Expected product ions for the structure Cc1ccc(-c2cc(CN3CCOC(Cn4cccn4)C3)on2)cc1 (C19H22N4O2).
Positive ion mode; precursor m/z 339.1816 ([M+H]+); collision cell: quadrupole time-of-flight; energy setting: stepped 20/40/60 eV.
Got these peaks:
| m/z | rel. int. | ion |
|---|---|---|
| 107.0605 | 20 | C6H7N2+ |
| 112.0760 | 60 | C6H10NO+ |
| 118.0654 | 10 | C8H8N+ |
| 125.0714 | 21 | C6H9N2O+ |
| 144.0813 | 15 | C10H10N+ |
| 172.0761 | 14 | C11H10NO+ |
| 180.1138 | 52 | C9H14N3O+ |
| 339.1822 | 100 | C19H23N4O2+ |
Collision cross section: 184.4
